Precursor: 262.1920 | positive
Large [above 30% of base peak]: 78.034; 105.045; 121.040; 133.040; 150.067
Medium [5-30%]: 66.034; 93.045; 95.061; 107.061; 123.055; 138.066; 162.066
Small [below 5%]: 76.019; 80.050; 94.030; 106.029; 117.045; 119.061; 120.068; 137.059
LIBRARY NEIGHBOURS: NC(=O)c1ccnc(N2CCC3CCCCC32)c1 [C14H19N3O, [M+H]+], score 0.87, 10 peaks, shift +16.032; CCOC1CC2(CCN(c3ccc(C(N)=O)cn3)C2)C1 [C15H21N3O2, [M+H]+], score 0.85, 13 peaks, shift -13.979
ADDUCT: [M+H]+
FORMULA: C15H23N3O
PRECURSOR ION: C15H24N3O+
FRAGMENTS: 150.067 C7H8N3O+, 138.066 C6H8N3O+, 133.040 C7H5N2O+, 121.040 C6H5N2O+, 105.045 C6H5N2+, 93.045 C5H5N2+, 78.034 C5H4N+, 66.034 C4H4N+
SMILES: CC(C)(C)CC1CCCN1c1cc(C(N)=O)ccn1
INSTRUMENT: Bruker timsTOF Pro 2
COLLISION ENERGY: 60 eV
CCS: 165.1
